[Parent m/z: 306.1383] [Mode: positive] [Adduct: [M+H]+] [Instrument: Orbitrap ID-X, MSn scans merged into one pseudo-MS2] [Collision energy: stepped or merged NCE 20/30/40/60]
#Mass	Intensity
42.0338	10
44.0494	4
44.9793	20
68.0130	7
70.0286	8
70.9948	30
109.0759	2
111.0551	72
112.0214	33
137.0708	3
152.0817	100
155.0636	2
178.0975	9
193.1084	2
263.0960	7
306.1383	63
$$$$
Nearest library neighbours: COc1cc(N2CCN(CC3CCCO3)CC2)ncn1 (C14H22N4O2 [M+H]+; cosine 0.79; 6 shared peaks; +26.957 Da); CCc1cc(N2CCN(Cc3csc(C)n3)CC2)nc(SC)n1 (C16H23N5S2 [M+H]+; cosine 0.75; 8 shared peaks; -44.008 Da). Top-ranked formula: C14H19N5OS. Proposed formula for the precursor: C14H20N5OS+. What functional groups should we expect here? methoxy; tertiary amine; piperazine; thiazole; pyrimidine. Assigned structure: COc1cc(N2CCN(Cc3csc(C)n3)CC2)ncn1.
